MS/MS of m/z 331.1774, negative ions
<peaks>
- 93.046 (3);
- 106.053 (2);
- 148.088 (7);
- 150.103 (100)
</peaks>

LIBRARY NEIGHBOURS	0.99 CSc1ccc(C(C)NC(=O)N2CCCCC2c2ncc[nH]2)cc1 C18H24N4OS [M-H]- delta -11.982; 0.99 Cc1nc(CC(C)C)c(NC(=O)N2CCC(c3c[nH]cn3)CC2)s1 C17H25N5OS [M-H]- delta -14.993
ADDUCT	[M-H]-
FORMULA	C17H24N4O3
PRECURSOR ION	C17H23N4O3-
FRAGMENTS	150.103 C8H12N3-; 148.088 C8H10N3-
SMILES	COCC(NC(=O)N1CCC(c2c[nH]cn2)CC1)c1ccc(C)o1
INSTRUMENT	Bruker timsTOF Pro 2
COLLISION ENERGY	40 eV
CCS	192.8
